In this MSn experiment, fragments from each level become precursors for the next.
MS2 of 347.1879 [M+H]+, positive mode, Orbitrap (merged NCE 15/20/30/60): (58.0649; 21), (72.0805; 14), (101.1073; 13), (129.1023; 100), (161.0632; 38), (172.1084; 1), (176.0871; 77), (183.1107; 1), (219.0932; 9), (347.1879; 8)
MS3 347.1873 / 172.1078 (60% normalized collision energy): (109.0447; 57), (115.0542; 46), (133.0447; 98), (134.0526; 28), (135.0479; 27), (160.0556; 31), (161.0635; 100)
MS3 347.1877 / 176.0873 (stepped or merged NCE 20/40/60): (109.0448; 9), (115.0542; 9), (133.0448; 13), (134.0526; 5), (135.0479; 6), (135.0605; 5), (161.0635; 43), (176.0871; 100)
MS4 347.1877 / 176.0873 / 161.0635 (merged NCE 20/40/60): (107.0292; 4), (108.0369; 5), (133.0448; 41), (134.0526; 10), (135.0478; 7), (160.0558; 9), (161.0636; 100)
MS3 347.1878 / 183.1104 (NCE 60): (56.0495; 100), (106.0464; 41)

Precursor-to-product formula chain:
C18H24FN4O2+, minus C11H10FN gives C7H14N3O2+
C18H24FN4O2+, minus C7H13N3O2 gives C11H11FN+, minus CH3 gives C10H8FN+
FORMULA	C18H23FN4O2
SMILES	Cn1cc(CCNC(=O)N2CC(=O)N(C)C(C)C2)c2ccc(F)cc21
